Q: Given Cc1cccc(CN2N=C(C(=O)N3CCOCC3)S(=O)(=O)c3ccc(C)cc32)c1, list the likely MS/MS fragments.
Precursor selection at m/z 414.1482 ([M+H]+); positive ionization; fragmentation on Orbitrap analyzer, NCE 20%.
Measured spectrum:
414.148 ... 100
396.138 ... 7
345.090 ... 23
327.080 ... 6
308.070 ... 3
274.090 ... 65
256.079 ... 6
164.016 ... 15
119.049 ... 2
114.055 ... 9
105.070 ... 48
46.015 ... 2
